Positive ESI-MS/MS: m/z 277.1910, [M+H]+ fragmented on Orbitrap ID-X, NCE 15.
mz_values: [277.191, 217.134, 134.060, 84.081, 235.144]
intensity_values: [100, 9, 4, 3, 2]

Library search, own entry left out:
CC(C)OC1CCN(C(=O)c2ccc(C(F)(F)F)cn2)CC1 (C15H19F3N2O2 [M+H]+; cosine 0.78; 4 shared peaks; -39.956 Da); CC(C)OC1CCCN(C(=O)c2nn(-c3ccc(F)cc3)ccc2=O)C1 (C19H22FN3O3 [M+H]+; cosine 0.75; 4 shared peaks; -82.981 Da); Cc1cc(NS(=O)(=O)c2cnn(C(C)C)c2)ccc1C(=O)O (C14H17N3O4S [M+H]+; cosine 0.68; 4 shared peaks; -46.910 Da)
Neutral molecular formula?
C16H24N2O2
Interpreted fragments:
217.134 C13H17N2O+; 134.060 C8H8NO+
Substructures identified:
amide, pyridine, piperidine
Proposed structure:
C(=O)(CCc1cccnc1)N1CCC(OC(C)C)CC1
